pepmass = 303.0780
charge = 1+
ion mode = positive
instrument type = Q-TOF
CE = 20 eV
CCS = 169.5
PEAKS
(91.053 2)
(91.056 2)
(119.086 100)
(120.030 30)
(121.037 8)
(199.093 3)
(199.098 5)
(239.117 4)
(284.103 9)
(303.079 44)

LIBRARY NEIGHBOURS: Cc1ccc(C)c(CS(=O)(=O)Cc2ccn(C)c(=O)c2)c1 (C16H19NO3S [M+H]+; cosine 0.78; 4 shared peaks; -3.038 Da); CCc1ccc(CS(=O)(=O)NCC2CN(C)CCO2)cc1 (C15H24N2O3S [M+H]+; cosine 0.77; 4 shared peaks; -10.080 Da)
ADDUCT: [M+Na]+
FORMULA: C13H16N2O3S
GROUPS: sulfone; benzene ring
SMILES: Cc1ccc(C)c(CS(=O)(=O)Cc2nnc(C)o2)c1
NAME: 2-{[(2,5-dimethylphenyl)methanesulfonyl]methyl}-5-methyl-1,3,4-oxadiazole
